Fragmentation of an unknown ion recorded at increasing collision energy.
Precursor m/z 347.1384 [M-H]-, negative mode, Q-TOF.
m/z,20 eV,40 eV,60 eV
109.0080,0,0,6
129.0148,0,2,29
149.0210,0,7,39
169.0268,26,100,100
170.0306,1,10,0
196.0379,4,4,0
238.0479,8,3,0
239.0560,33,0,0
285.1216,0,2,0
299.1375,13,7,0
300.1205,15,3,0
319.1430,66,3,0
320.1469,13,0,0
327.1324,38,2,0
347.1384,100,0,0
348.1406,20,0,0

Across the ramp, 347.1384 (C19H18F3N2O-) is the base peak at the low end and 169.0268 (C9H4F3-) at the high end.
{"fragments": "327.1324 C19H17F2N2O-, 319.1430 C18H18F3N2-, 300.1205 C18H16F2NO-, 239.0560 C12H8F3NO-, 169.0268 C9H4F3-, 149.0210 C9H3F2-, 129.0148 C9H2F-", "formula": "C19H19F3N2O", "smiles": "C1CCCC(C#N)(CC(=O)NCC#Cc2ccc(C(F)(F)F)cc2)C1", "name": "2-(1-cyanocyclohexyl)-N-{3-[4-(trifluoromethyl)phenyl]prop-2-yn-1-yl}acetamide"}
